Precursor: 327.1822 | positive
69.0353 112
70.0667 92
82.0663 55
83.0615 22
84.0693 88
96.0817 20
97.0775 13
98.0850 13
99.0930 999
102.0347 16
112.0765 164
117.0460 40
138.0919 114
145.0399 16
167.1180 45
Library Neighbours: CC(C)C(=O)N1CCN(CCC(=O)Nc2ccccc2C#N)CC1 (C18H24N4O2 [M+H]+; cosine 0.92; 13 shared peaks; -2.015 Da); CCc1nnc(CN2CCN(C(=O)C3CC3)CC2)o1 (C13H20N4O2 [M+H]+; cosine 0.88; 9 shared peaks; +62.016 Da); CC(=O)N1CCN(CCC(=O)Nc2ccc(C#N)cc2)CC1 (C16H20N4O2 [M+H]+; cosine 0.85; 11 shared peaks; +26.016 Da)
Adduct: [M+H]+
Neutral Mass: 326.1743
Formula: C18H22N4O2
Smiles: N#Cc1ccc(NC(=O)CCN2CCN(C(=O)C3CC3)CC2)cc1
Name: N-(4-cyanophenyl)-3-(4-cyclopropanecarbonylpiperazin-1-yl)propanamide
Instrument: Bruker timsTOF Pro 2
Collision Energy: 60 eV
Ccs: 193.1
